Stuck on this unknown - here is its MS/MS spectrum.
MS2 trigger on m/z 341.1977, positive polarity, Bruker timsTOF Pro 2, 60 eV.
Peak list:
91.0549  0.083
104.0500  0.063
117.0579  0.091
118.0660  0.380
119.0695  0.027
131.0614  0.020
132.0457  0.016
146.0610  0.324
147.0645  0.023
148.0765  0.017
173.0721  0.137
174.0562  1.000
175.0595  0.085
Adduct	[M+H]+
Formula	C19H24N4O2
Smiles	CC(C)(C)C(Cn1ccnc1)NC(=O)c1ccc2c(c1)CCC(=O)N2
